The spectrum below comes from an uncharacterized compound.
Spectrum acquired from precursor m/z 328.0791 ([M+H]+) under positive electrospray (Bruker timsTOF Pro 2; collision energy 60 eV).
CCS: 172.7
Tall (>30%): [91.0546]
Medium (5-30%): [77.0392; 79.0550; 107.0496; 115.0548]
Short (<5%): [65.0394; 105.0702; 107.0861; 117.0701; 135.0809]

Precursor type [M+H]+; M(neutral) = 328.0791 - 1.0073 = 327.0718 Da.
Taking C13H17N3O3S2 from the 74 candidates at 10 ppm (+2.1 ppm error, RDBE 7).
How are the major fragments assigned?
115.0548 C9H7+, loss of C4H11N3O3S2
107.0496 C7H7O+, loss of C6H11N3O2S2
105.0702 C8H9+, loss of C5H9N3O3S2
91.0546 C7H7+, loss of C6H11N3O3S2; benzyl/tropylium
79.0550 C6H7+, loss of C7H11N3O3S2
77.0392 C6H5+, loss of C7H13N3O3S2; phenyl
65.0394 C5H5+, loss of C8H13N3O3S2
Each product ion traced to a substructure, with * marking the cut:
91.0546 *Cc1ccccc1*
79.0550 *c1ccccc1*
77.0392 *c1ccccc1*
Confirmed: C(C)Oc1ccccc1CNc1nc(C)c(S(N)(=O)=O)s1 (C13H17N3O3S2).
